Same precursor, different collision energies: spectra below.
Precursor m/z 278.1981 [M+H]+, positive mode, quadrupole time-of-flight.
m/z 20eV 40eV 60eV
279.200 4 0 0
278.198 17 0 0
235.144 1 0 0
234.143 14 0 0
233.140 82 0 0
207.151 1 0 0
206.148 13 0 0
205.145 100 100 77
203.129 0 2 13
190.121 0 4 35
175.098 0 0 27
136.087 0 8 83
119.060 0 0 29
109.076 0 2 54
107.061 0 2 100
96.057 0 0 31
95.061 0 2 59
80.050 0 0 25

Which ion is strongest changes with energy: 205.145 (C11H17N4+) at the low end, 107.061 (C6H7N2+) at the high end.
Fragments: 233.140 C12H17N4O+, 205.145 C11H17N4+, 203.129 C11H15N4+, 175.098 C9H11N4+, 136.087 C7H10N3+, 119.060 C7H7N2+, 109.076 C6H9N2+, 107.061 C6H7N2+
Formula: C14H23N5O
Smiles: Cc1cc(N(C)C)nc(N2CCCC2C(=O)N(C)C)n1
Name: 1-[4-(dimethylamino)-6-methylpyrimidin-2-yl]-N,N-dimethylpyrrolidine-2-carboxamide
